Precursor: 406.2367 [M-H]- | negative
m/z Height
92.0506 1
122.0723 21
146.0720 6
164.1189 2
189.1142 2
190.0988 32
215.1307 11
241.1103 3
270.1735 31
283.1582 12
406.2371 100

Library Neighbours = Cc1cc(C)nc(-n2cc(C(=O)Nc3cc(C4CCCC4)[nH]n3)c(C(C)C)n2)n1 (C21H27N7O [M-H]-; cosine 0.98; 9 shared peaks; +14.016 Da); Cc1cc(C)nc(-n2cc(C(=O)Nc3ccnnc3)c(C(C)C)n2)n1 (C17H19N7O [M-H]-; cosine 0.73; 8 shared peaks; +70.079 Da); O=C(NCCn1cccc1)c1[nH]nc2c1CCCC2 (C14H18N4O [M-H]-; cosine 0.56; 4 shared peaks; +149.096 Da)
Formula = C22H29N7O
Fragments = 270.1735 C15H20N5-, 190.0988 C10H12N3O-, 122.0723 C6H8N3-
Groups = amide, pyrazole, pyrimidine
Name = N-(5-cyclohexyl-1H-pyrazol-3-yl)-1-(4,6-dimethylpyrimidin-2-yl)-3-(propan-2-yl)-1H-pyrazole-4-carboxamide
Smiles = c1(C2CCCCC2)cc(NC(=O)c2cn(-c3nc(C)cc(C)n3)nc2C(C)C)n[nH]1
Instrument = Bruker timsTOF Pro 2
Collision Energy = 20/40/60 eV combined
Ccs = 222.0
